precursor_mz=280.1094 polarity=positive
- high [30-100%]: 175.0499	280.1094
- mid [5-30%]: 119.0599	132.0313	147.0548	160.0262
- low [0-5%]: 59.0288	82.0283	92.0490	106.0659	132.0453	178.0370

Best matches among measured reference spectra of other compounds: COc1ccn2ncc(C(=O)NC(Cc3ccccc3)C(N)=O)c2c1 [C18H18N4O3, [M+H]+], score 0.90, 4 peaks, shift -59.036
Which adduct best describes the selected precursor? [M+H]+
Identify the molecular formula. C13H14FN3O3
What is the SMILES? COc1cccc2c(C(=O)N3CC(F)(CO)C3)cnn12
MS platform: Orbitrap ID-X
Collision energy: NCE 20/30/60 merged
